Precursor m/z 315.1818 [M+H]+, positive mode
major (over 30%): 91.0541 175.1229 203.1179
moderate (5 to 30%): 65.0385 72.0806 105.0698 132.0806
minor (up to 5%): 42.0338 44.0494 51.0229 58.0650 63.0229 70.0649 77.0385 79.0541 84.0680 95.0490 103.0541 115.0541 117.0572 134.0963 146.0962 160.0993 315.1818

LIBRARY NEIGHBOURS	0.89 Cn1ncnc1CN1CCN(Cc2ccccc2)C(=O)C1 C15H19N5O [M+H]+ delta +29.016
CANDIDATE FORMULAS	C17H22N4O2 (+0.8 ppm), C12H25F3N4S (-2.2 ppm), C14H23FN4O3 (-2.8 ppm), C12H23ClN8 (+3.5 ppm), C12H22F4N4O (+4.9 ppm); 14 CHNOPSFCl formulas within 5 ppm
FORMULA	C17H22N4O2
SMILES	CC(C)c1noc(CN2CCN(Cc3ccccc3)C(=O)C2)n1
INSTRUMENT	Orbitrap ID-X, MSn scans merged into one pseudo-MS2
COLLISION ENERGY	NCE 15/20/40/60 merged
